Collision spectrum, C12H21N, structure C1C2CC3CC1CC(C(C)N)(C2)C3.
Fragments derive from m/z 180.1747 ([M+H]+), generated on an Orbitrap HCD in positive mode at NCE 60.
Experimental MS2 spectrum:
41.039 / 5
55.054 / 17
57.070 / 3
67.054 / 34
69.070 / 12
77.038 / 3
79.054 / 62
81.070 / 100
83.085 / 7
91.054 / 14
93.070 / 69
95.085 / 33
105.070 / 5
107.085 / 59
109.101 / 2
121.101 / 33
135.117 / 23
163.148 / 45
